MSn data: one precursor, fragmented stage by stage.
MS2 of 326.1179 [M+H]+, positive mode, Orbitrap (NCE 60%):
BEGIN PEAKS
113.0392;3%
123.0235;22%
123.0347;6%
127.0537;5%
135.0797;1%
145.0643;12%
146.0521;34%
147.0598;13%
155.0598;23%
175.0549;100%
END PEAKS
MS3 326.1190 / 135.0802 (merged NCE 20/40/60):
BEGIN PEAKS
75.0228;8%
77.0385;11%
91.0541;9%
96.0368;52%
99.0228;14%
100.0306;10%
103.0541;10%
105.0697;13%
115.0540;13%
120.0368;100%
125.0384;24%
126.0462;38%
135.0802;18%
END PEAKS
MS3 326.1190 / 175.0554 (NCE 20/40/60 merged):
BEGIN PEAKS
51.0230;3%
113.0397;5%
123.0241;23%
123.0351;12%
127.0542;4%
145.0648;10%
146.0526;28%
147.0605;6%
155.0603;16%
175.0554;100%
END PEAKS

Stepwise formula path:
C19H17FNO3+, minus C8H9NO2 gives C11H8FO+
{"formula": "C19H16FNO3", "smiles": "O=C(O)c1ccc(CNCc2ccc(-c3ccccc3F)o2)cc1"}
